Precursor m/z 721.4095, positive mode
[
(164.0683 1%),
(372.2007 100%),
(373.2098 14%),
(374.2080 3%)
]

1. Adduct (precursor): [2M+Na]+
2. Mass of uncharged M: 349.2114
3. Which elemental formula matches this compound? C17H27N5O3
4. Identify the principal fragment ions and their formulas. 372.2007 C17H27N5NaO3+
5. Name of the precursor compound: N-{2-[3-(4-acetamido-1H-pyrazol-3-yl)piperidin-1-yl]-2-oxoethyl}-2,2-dimethylpropanamide
6. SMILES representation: CC(=O)Nc1c[nH]nc1C1CCCN(C(=O)CNC(=O)C(C)(C)C)C1
7. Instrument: Bruker timsTOF Pro 2
8. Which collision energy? 60 eV
9. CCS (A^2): 262.1
